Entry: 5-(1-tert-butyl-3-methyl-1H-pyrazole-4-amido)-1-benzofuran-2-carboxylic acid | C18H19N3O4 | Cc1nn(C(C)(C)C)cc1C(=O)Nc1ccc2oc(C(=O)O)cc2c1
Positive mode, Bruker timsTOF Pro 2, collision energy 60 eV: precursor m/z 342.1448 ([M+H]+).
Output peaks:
83.060,7%[C4H7N2+]  89.039,3%[C7H5+]  94.066,4%  101.039,4%[C8H5+]  105.034,5%  106.065,12%[C7H8N+]  109.040,100%[C5H5N2O+]  116.049,5%[C8H6N+]  132.045,7%[C8H6NO+]  134.062,5%[C8H8NO+]  149.024,4%  156.045,6%  161.024,19%[C9H5O3+]  173.025,11%[C10H5O3+]  176.034,61%[C9H6NO3+]  179.059,3%  189.031,12%  200.034,17%  203.045,4%  228.029,12%
